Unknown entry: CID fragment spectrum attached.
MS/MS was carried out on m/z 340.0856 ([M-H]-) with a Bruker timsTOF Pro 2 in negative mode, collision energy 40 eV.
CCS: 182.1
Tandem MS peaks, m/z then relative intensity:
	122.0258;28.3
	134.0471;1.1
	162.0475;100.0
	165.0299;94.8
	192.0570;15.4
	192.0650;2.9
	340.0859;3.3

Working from [M-H]-: M = 340.0856 + 1.0073 = 341.0929 Da.
Accurate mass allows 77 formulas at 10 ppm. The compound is C16H12FN5O3 (+1.3 ppm, 13 rings plus double bonds).
Reading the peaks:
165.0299 C7H5N2O3-, loss of C9H6FN3
162.0475 C8H5FN3-, loss of C8H6N2O3
Which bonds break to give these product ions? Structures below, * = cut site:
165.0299 *NC(=O)c1ccc([N+](=O)[O-])cc1
162.0475 *c1nc(-c2ccc(F)cc2)n[nH]1
The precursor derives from N-{[3-(4-fluorophenyl)-1H-1,2,4-triazol-5-yl]methyl}-4-nitrobenzamide (C16H12FN5O3), SMILES O=C(NCc1nc(-c2ccc(F)cc2)n[nH]1)c1ccc([N+](=O)[O-])cc1.
